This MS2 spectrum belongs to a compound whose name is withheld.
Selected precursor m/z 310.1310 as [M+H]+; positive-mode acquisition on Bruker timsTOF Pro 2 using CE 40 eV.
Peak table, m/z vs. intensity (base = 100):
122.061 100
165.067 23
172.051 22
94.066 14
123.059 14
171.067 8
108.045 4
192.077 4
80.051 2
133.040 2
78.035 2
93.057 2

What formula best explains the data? C16H15N5O2
What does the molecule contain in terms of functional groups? amide, methoxy, benzene ring, pyridine
What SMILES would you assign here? COc1ccc(CNC(=O)c2cnn(-c3ccccc3)n2)cn1
